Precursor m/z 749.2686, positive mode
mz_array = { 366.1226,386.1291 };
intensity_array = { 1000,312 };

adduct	[2M+Na]+
neutral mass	363.1394
formula	C18H19F2N3O3
fragments	366.1226 C18H18FN3NaO3+
rdbe	10
instrument	Bruker timsTOF Pro 2
collision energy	60 eV
ccs	251.5
